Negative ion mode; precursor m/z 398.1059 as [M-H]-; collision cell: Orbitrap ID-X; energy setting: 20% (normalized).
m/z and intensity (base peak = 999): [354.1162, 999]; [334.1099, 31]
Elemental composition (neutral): C22H14FN5O2. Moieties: carboxylic acid, benzene ring, pyridine, imidazole, aryl fluoride. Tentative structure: O=C(O)c1ccc(-c2cnc3ncc(Cc4ccc5ncccc5c4)n3n2)cc1F.
